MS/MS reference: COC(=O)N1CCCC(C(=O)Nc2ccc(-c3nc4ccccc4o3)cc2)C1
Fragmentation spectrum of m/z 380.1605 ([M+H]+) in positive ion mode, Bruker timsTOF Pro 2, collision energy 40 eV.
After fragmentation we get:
70.0664	11	C4H8N+
84.0817	25	C5H10N+
112.0763	18	C6H10NO+
142.0869	100	C7H12NO2+
209.0719	14	C13H9N2O+
211.0873	62	C13H11N2O+
212.0845	9
237.0666	21	C14H9N2O2+
Ion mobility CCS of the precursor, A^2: 195.6
